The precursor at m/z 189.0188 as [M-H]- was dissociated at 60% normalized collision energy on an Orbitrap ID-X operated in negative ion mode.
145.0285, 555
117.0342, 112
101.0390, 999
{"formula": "C10H6O4", "smiles": "O=C(O)c1cc(=O)c2ccccc2o1", "name": "chromocarb"}
